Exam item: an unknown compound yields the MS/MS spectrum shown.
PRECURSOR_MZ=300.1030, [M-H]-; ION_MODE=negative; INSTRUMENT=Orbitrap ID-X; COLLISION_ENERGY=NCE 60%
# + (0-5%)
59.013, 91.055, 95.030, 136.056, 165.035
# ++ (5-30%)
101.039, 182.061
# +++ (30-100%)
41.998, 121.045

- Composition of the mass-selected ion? C17H15FNO3-
- MS2 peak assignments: 136.056 C8H7FN-, 121.045 C8H6F-, 101.039 C8H5-, 59.013 C2H3O2-, 41.998 CNO-
- Formula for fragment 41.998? CNO-
- Formula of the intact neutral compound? C17H16FNO3
- What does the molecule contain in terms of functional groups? carboxylic acid; amide; benzene ring; aryl fluoride
- Proposed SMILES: O=C(O)CC(NC(=O)Cc1ccccc1)c1cccc(F)c1
